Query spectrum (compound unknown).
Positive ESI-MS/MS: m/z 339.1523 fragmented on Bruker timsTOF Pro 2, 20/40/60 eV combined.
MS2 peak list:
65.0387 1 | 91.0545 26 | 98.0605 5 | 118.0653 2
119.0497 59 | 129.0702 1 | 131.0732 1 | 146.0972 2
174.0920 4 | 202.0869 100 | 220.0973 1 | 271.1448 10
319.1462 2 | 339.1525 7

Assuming [M+H]+, what neutral mass results? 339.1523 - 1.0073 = 338.1450 Da.
Elemental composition C17H20F2N2O3 (+2.4 ppm, RDBE 8), picked from 51 formulas within 10 ppm.
Taking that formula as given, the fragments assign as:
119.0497 C8H7O+, loss of C9H14F2N2O2
98.0605 C5H8NO+, loss of C12H13F2NO2
91.0545 C7H7+, loss of C10H14F2N2O3; benzyl/tropylium
Taken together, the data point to 1-({3-[(3S)-3-(difluoromethoxy)pyrrolidine-1-carbonyl]phenyl}methyl)pyrrolidin-2-one (C17H20F2N2O3; O=C1CCCN1Cc1cccc(C(=O)N2CCC(OC(F)F)C2)c1).
